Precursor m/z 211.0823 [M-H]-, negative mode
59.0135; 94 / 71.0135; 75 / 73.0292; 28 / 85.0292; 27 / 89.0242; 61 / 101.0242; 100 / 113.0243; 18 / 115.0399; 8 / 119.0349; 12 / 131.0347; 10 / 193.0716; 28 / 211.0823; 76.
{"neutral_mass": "212.0896", "candidate_formulas": "C7H16O7 (-0.1 ppm), C8H15ClF2N2 (+1.9 ppm)", "formula": "C7H16O7", "neutral_losses": "H2O (water) to 193.0716", "np_class": "Carbohydrates > Saccharides", "groups": "alcohol", "smiles": "OCC(O)C(O)C(O)C(O)C(O)CO", "name": "Perseitol", "reported_from": "Scurrula fusca", "instrument": "Orbitrap ID-X", "collision_energy": "NCE 30%"}
